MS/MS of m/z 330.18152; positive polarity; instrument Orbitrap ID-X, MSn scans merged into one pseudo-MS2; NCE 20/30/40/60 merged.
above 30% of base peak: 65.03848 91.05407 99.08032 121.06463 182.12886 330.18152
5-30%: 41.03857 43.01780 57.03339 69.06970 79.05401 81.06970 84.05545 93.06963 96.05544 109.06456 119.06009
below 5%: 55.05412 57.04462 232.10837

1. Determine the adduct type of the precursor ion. [M+H]+
2. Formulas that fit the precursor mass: C18H23N3O3 (+0.9 ppm), C11H23N9OS (-1.2 ppm), C13H26F3N3OS (-1.9 ppm), C15H30ClF2NS (-4.0 ppm), C16H28NO4P (-4.1 ppm); 18 CHNOPSFCl formulas within 5 ppm
3. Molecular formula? C18H23N3O3
4. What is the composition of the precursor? C18H24N3O3+
5. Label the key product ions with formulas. 182.12886 C9H16N3O+, 121.06463 C8H9O+, 99.08032 C6H11O+, 91.05407 C7H7+, 81.06970 C6H9+, 69.06970 C5H9+, 65.03848 C5H5+, 41.03857 C3H5+
6. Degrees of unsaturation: 9
7. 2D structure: COc1ccccc1CC(=O)Nc1cnn(CC2CCOCC2)c1
